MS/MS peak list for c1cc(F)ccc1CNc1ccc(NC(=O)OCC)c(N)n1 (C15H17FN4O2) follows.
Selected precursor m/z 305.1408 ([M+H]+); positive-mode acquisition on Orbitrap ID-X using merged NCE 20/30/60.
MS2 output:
Dominant, > 30 %: 109.0448 [C7H6F+], 150.0537 [C6H6N4O+], 196.0958 [C8H12N4O2+]. Intermediate, 5–30 %: 122.0587 [C5H6N4+], 123.0666 [C5H7N4+], 124.0743 [C5H8N4+], 305.1415 [C15H18FN4O2+]. Minor, ≤ 5 %: 83.0290, 107.0478 [C5H5N3+], 259.0994 [C13H12FN4O+].
